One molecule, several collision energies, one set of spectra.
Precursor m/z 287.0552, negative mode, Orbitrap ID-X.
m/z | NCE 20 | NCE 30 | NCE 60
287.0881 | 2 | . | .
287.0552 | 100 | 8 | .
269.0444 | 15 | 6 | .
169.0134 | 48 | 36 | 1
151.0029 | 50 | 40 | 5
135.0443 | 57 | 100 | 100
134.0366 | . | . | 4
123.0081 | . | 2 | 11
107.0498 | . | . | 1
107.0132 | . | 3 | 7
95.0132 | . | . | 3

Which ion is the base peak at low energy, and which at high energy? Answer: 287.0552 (C15H11O6-) and 135.0443 (C8H7O2-), respectively.
1. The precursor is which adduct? [M-H]-
2. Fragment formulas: 269.0444 C15H9O5-; 151.0029 C7H3O4-; 135.0443 C8H7O2-; 123.0081 C6H3O3-
3. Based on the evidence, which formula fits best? C15H12O6
4. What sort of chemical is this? Phenylpropanoids and polyketides / Flavonoids
5. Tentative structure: O=C1CC(c2ccc(O)c(O)c2)Oc2c1ccc(O)c2O
6. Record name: Isookanin
7. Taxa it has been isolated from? Acacia papyrocarpa, Acacia melanoxylon, among others
